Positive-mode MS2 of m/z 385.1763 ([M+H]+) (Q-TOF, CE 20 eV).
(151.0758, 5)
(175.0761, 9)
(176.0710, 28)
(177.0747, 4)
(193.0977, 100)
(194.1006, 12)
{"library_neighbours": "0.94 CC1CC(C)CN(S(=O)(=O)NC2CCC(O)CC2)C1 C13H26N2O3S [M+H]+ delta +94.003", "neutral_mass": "384.1685", "formula": "C21H24N2O5", "rdbe": "11", "smiles": "COc1cccc(C(C)(CC(=O)O)NC(=O)c2cc3c([nH]c2=O)CCCC3)c1"}
